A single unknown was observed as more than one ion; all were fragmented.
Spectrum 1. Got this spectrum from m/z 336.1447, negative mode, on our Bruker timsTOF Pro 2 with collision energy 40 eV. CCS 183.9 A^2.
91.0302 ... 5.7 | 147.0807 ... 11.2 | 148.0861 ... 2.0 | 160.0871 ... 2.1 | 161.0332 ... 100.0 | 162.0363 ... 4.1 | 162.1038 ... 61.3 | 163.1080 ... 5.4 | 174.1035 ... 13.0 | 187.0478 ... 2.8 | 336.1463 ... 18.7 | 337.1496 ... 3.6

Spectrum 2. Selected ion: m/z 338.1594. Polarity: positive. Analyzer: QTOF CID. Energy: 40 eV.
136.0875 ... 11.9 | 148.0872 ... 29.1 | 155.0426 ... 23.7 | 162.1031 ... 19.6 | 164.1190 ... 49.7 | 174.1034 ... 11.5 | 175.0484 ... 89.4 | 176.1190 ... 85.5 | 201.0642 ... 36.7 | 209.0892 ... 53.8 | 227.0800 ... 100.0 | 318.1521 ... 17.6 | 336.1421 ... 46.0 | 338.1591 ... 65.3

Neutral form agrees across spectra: 337.1520 from 336.1447 as [M-H]-, 337.1521 from 338.1594 as [M+H]+.
Q: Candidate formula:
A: C16H18F3N5
Q: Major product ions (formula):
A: from the [M-H]- precursor, 174.1035 C10H12N3-; 162.1038 C9H12N3-; 161.0332 C6H4F3N2-; 147.0807 C8H9N3-; 91.0302 C5H3N2-
Q: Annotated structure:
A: C1CC(c2n[nH]c(C3CC3)n2)CCN1c1cccc(C(F)(F)F)n1
